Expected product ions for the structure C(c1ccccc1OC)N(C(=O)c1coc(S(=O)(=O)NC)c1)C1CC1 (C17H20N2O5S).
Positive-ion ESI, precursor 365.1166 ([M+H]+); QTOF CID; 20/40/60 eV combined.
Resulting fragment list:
+++ above 30% of base peak at m/z 121.0657, 91.0548.
++ 5-30% at m/z 188.0021, 93.0705.
+ below 5% at m/z 257.0594.
